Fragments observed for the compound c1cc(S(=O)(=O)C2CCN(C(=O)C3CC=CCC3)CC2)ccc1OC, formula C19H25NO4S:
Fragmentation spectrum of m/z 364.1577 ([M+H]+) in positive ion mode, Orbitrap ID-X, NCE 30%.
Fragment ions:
+ 0-5%	82.0649 [C5H8N+] 109.0646 [C7H9O+]
++ 5-30%	84.0805 [C5H10N+] 364.1570 [C19H26NO4S+]
+++ 30-100%	81.0696 [C6H9+] 256.1000 [C12H18NO3S+]
